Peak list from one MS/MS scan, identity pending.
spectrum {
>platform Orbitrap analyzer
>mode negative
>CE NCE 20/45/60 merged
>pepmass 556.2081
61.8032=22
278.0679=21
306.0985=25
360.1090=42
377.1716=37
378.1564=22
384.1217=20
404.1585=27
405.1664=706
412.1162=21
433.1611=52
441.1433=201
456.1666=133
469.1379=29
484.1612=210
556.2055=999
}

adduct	[M-H]-
neutral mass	557.2153
precursor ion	C26H31ClN7O5-
fragments	441.1433 C21H22ClN6O3-; 433.1611 C22H21N6O4-
formula	C26H32ClN7O5
rdbe	14
groups	amide; methoxy; aniline nitrogen; benzene ring; pyridine; piperidine; pyrimidine
smiles	CNC(=O)COc1cc2cc(Nc3nc(N4CCC(C(=O)N(C)C)CC4)ncc3Cl)cc(OC)c2n(C)c1=O
